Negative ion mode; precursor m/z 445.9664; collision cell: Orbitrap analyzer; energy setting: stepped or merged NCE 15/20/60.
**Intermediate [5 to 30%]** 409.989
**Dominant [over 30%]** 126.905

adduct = [M+Cl]-
formula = C16H14INO4
fragments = 409.989 C16H13INO4-, 126.905 I-
smiles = O=C(COc1ccc(I)cc1)NCc1ccc(C(=O)O)cc1
